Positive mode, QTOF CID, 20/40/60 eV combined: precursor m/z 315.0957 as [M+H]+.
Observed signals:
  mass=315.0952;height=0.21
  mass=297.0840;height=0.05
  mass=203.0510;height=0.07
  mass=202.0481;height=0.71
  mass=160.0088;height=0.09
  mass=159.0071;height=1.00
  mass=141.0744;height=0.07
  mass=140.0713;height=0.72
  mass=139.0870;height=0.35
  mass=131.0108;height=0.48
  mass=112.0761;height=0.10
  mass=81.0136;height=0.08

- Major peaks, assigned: 297.0840 C14H12F3N2O2+, 202.0481 C9H7F3NO+, 139.0870 C7H11N2O+, 131.0108 C6H2F3+, 112.0761 C6H10NO+
- Composition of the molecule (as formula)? C14H13F3N2O3
- Output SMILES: O=C(NCCN1C(=O)CCCC1=O)c1cc(F)c(F)c(F)c1
